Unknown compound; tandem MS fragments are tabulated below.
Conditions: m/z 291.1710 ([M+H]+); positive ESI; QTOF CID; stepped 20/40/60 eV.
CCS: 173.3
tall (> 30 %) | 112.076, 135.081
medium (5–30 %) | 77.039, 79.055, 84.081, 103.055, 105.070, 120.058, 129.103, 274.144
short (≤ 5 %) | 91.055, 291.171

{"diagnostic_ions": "91.055 = benzyl/tropylium, 77.039 = phenyl", "formula": "C16H22N2O3", "rdbe": "7", "groups": "amide, methoxy, benzene ring", "smiles": "COc1cccc(C(C)C(=O)N(C)C2CC(C(N)=O)C2)c1", "name": "(1s,3s)-3-[2-(3-methoxyphenyl)-N-methylpropanamido]cyclobutane-1-carboxamide"}
